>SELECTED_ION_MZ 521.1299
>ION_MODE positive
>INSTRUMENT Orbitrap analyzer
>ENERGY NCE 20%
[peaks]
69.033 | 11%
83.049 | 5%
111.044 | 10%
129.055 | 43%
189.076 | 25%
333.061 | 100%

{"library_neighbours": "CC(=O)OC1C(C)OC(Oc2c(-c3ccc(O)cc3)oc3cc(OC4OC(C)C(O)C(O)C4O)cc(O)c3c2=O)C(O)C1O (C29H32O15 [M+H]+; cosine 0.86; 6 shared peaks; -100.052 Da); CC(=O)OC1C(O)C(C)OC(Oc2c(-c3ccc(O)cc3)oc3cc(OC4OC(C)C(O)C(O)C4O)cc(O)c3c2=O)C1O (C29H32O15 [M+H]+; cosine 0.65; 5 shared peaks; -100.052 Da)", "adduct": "[M+H]+", "formula": "C24H24O13", "precursor_ion": "C24H25O13+", "np_class": "Shikimates and Phenylpropanoids / Flavonoids / Flavonols", "smiles": "COc1c(O)cc(-c2oc3cc(O)cc(O)c3c(=O)c2OC2OC(C)C(OC(C)=O)C(O)C2O)cc1O"}
